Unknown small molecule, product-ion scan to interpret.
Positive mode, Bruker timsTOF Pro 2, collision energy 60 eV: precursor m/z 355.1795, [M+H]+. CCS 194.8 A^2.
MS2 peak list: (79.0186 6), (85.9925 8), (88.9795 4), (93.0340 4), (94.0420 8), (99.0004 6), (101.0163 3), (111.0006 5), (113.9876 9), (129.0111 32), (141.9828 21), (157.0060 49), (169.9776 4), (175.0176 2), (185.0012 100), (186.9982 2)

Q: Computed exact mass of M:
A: 354.1710
Q: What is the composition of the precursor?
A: C18H28ClN2O3+
Q: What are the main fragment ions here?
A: 185.0012 C8H6ClO3+; 157.0060 C7H6ClO2+; 129.0111 C6H6ClO+; 111.0006 C6H4Cl+; 79.0186 C5H3O+
Q: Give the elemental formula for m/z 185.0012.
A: C8H6ClO3+
Q: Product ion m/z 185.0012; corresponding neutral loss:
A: C10H22N2
Q: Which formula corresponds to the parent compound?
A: C18H27ClN2O3
Q: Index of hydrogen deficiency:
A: 6
Q: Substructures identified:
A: amide; methoxy; secondary amine; benzene ring; piperidine; aryl chloride
Q: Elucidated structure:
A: CNC1CCCN(C(=O)c2cc(Cl)c(OCC(C)C)c(OC)c2)C1
